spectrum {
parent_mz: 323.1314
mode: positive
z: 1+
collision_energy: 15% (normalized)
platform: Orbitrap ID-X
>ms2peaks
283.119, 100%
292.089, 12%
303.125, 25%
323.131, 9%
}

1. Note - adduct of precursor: [M+H]+
2. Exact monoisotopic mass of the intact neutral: 322.1241
3. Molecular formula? C15H16F2N4O2
4. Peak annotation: 303.125 C15H16FN4O2+; 292.089 C14H12F2N3O2+; 283.119 C15H15N4O2+
5. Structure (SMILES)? CNC(=O)c1ccc(C)c(NC(=O)c2cn(C)nc2C(F)F)c1
